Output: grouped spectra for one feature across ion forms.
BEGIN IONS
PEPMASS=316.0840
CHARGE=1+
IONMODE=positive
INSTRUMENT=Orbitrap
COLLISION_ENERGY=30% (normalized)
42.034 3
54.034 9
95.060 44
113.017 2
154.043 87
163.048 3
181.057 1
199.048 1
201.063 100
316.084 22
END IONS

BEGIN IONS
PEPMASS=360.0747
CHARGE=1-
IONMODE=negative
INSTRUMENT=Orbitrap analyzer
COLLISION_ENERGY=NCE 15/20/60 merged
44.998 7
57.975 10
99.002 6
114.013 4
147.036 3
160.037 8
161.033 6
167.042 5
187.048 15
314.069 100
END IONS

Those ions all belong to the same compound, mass 315.0767 from 316.0840 as [M+H]+, 315.0765 from 360.0747 as [M+HCOO]-.
What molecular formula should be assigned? C12H12F3N5S
Identify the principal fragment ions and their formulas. from the [M+HCOO]- precursor, 314.069 C12H11F3N5S-, 187.048 C8H6F3N2-, 167.042 C8H5F2N2-, 161.033 C6H4F3N2-, 160.037 C7H5F3N-
Proposed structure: Cc1nnc(N2CC(Nc3ccc(C(F)(F)F)cn3)C2)s1
